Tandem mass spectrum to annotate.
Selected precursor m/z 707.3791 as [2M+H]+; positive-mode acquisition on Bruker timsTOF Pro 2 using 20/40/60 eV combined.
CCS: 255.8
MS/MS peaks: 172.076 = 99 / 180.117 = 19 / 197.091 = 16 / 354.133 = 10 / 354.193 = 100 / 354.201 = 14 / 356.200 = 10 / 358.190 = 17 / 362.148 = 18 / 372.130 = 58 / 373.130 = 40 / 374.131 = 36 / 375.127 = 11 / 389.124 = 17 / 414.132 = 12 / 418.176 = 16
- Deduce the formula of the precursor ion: C38H47N10O4+
- What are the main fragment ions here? 354.193 C19H24N5O2+, 172.076 C11H10NO+
- Molecular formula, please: C19H23N5O2
- how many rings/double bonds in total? 11
- Structure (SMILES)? CCn1cc(C(=O)N2CC(OC)C(c3cn(C)nn3)C2)c2ccccc21
